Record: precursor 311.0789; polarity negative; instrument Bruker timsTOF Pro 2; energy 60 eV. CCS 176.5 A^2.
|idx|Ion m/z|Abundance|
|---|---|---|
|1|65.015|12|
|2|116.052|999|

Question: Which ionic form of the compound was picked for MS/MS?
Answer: [M-H]-
Question: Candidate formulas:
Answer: C8H17F4N2O4P (-0.1 ppm), C15H12N4O4 (+1.0 ppm), C17H19Cl2F (+4.5 ppm), C9H21N4O2PS2 (+5.8 ppm), C15H17FO4S (+9.7 ppm); 55 CHNOPSFCl formulas within 10 ppm
Question: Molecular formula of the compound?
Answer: C15H12N4O4
Question: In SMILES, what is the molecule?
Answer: COC(=O)c1cc(C(=O)Nc2ccon2)n(-c2ccccc2)n1
